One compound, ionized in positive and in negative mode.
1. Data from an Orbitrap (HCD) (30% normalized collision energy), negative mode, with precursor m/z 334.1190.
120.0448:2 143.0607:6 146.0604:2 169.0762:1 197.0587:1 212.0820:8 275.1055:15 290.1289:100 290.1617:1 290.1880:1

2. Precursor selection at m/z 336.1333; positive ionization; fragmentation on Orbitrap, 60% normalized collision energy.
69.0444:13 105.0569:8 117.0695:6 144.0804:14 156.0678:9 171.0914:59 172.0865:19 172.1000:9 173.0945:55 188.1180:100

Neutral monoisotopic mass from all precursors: 335.1263 from 334.1190 as [M-H]-, 335.1260 from 336.1333 as [M+H]+.
- Proposed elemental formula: C19H17N3O3
- Main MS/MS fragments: from the [M-H]- precursor, 290.1289 C18H16N3O-; 212.0820 C12H10N3O-; 143.0607 C9H7N2-
- Compound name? N-[1-(4-Imidazol-1-yl-phenyl)-ethyl]-phthalamic acid
- Proposed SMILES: CC(NC(=O)c1ccccc1C(=O)O)c1ccc(-n2ccnc2)cc1
